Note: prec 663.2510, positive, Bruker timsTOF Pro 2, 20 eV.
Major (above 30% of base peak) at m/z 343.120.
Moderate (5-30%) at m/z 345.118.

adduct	[2M+Na]+
formula	C15H20N4O2S
rdbe	8
